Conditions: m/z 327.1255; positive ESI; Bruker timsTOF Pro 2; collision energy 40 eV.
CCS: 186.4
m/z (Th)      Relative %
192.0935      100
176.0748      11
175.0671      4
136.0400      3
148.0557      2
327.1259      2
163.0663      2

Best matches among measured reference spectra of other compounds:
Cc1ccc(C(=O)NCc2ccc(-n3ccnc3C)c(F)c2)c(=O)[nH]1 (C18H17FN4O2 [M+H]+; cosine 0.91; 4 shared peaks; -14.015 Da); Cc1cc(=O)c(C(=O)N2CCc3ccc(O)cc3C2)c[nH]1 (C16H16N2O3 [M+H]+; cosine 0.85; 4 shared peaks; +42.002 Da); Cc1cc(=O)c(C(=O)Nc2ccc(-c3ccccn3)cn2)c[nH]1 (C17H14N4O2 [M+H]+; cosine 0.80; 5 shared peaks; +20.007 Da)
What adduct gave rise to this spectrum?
[M+H]+
Formula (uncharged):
C17H15FN4O2
Can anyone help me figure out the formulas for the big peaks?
192.0935 C10H11FN3+, 176.0748 C10H9FN2+, 175.0671 C10H8FN2+, 136.0400 C7H6NO2+
Functional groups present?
amide; benzene ring; pyridine; imidazole; aryl fluoride
Assigned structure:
Cc1ccc(C(=O)NCc2ccc(-n3ccnc3)c(F)c2)c(=O)[nH]1
